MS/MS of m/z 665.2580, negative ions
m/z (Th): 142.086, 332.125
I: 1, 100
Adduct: [2M-H]-
Neutral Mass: 333.1325
Formula: C16H19N3O5
Precursor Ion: C32H37N6O10-
Groups: carboxylic acid, amide, piperidine, furan
Smiles: CC1CC(C(=O)O)CN(C(=O)CCc2nc(-c3ccoc3)no2)C1
Instrument: Bruker timsTOF Pro 2
Collision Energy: 20 eV
Ccs: 249.9
